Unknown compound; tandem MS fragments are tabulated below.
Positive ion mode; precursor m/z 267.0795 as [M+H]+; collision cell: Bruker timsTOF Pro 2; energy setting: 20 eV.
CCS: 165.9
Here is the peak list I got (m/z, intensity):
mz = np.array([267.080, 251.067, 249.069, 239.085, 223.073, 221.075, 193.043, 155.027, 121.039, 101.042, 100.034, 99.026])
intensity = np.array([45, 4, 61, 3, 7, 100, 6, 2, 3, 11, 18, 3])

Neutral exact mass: 266.0725
Peak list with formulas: 249.069 C12H13N2O2S+; 221.075 C11H13N2OS+; 193.043 C9H9N2OS+; 101.042 C5H9S+; 100.034 C5H8S+
Formula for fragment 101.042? C5H9S+
Which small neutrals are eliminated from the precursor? H2O (water) to 249.069; CH2O2 (formic acid (or H2O + CO)) to 221.075; C3H6O2 (C3H6O2 (methyl acetate or propionic acid)) to 193.043
Empirical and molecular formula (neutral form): C12H14N2O3S
Enter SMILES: O=C(NCC1CCCS1)c1ccc(C(=O)O)nc1
